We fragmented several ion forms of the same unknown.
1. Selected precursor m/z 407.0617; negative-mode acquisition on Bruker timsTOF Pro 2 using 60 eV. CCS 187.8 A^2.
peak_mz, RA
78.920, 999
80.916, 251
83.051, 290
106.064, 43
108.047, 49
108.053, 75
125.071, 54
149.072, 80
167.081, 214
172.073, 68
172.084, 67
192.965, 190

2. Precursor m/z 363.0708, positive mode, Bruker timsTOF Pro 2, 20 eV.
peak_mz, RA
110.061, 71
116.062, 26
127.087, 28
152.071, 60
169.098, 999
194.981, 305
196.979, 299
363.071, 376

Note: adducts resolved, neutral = 362.0635 from 407.0617 as [M+HCOO]-; 362.0635 from 363.0708 as [M+H]+.
Q: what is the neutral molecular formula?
C17H19BrN2O2
Which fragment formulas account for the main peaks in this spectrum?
from the [M+HCOO]- precursor, 192.965 C9H6Br-, 167.081 C8H11N2O2-, 149.072 C8H9N2O-, 83.051 C5H7O-, 78.920 Br-
What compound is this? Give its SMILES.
Cc1noc(C)c1CCC(=O)NC1CCc2c(Br)cccc21
